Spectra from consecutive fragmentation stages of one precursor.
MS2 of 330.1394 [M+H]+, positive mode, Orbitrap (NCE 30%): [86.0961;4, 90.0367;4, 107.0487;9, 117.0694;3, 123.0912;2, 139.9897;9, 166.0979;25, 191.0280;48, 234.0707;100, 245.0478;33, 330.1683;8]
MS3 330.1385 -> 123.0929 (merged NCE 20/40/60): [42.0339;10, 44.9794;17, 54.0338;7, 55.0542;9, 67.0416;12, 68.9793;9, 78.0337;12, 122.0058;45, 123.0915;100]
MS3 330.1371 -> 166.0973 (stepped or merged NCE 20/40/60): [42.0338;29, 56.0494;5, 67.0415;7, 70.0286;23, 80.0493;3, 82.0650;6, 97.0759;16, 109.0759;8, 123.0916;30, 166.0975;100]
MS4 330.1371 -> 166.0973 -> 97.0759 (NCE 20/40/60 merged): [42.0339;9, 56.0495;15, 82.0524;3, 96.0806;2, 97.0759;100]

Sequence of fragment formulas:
C16H20N5OS+ -(C8H8N2S)-> C8H12N3O+ -(C3H3NO)-> C5H9N2+
{"formula": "C16H19N5OS", "smiles": "Cc1cc(C)n(CCNC(=O)c2nc(-n3cccc3)sc2C)n1", "name": "N-[2-(3,5-dimethyl-1H-pyrazol-1-yl)ethyl]-5-methyl-2-(1H-pyrrol-1-yl)-1,3-thiazole-4-carboxamide"}
